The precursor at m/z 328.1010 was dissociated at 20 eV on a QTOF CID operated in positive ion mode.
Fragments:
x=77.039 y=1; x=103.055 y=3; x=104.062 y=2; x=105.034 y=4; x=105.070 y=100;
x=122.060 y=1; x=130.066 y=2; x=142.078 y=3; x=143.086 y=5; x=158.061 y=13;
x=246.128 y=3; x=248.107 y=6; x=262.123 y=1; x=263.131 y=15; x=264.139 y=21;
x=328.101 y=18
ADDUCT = [M+H]+
FORMULA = C18H17NO3S
SMILES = Cc1ccccc1CS(=O)(=O)Cc1coc(-c2ccccc2)n1
NAME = 4-{[(2-methylphenyl)methanesulfonyl]methyl}-2-phenyl-1,3-oxazole
